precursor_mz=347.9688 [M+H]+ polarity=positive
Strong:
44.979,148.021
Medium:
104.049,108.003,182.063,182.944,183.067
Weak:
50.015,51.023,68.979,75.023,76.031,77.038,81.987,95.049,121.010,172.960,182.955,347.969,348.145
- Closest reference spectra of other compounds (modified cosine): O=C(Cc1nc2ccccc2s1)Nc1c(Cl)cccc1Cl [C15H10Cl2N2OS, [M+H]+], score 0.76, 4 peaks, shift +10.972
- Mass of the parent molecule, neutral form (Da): 346.9616
- Determine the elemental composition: C15H10BrNO2S
- Any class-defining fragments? 77.038 = phenyl
- Predicted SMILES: O=C(OCc1nc2ccccc2s1)c1cccc(Br)c1
- Instrument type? Orbitrap ID-X, MSn scans merged into one pseudo-MS2
- Collision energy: stepped or merged NCE 20/30/40/60
